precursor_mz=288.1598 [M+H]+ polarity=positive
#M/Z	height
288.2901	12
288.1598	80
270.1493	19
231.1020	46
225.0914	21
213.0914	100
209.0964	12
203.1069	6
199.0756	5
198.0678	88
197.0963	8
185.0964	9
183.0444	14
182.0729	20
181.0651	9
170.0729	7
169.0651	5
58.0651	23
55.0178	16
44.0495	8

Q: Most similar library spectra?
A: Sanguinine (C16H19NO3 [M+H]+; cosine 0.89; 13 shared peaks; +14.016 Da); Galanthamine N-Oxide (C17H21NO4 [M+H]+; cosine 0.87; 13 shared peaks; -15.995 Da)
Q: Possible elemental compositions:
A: C17H21NO3 (+1.3 ppm), C12H24F3NOS (-1.9 ppm), C14H22FNO4 (-2.7 ppm), C11H22N5O2P (+4.9 ppm); 10 CHNOPSFCl formulas within 5 ppm
Q: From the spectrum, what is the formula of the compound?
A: C17H21NO3
Q: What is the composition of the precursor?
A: C17H22NO3+
Q: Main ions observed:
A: 270.1493 C17H20NO2+, 231.1020 C14H15O3+, 225.0914 C15H13O2+, 213.0914 C14H13O2+, 198.0678 C13H10O2+, 182.0729 C13H10O+, 58.0651 C3H8N+, 55.0178 C3H3O+
Q: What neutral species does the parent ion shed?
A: H2O (water) to 270.1493
Q: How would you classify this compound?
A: Alkaloids and derivatives > Amaryllidaceae alkaloids > Galanthamine-type amaryllidaceae alkaloids
Q: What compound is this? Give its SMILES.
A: C12CC(O)C=CC13CCN(C)Cc1ccc(OC)c(c13)O2
Q: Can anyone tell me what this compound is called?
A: galanthamine
Q: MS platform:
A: Orbitrap ID-X
Q: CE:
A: stepped or merged NCE 20/30/60
